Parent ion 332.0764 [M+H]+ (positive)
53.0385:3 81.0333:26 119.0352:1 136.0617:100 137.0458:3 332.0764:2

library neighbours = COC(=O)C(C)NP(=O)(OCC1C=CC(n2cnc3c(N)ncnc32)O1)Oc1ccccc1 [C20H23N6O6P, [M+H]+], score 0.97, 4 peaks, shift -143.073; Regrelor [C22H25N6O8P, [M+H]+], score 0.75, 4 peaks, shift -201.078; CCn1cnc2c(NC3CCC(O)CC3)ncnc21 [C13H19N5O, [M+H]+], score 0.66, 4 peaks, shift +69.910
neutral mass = 331.0682
formula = C10H14N5O6P
rdbe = 7
class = Purine nucleotides / Purine deoxyribonucleotides
np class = Carbohydrates; Nucleosides; Purine nucleos(t)ides
smiles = Nc1ncnc2c1ncn2C1CC(O)C(COP(=O)(O)O)O1
instrument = Orbitrap ID-X
collision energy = merged NCE 15/20/60
